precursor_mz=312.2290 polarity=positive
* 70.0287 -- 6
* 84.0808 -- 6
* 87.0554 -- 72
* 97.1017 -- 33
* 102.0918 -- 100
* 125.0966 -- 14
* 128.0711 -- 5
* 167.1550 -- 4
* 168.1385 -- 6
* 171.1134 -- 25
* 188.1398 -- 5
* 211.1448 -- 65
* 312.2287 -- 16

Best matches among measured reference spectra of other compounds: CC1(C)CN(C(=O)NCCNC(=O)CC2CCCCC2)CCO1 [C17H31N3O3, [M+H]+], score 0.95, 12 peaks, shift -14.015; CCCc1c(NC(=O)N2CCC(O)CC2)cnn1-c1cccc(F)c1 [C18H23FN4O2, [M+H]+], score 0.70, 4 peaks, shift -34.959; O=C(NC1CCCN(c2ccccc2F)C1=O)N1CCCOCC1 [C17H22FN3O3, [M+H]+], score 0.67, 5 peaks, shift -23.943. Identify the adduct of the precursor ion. [M+H]+. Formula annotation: C16H29N3O3. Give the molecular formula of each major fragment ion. 211.1448 C11H19N2O2+; 171.1134 C8H15N2O2+; 168.1385 C10H18NO+; 125.0966 C8H13O+; 102.0918 C5H12NO+; 97.1017 C7H13+; 87.0554 C3H7N2O+; 84.0808 C5H10N+. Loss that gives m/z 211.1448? C5H11NO. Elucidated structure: C1(C)CN(C(=O)NCCNC(=O)CC2CCCCC2)CCO1. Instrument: Bruker timsTOF Pro 2. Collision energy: stepped 20/40/60 eV. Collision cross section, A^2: 185.0.
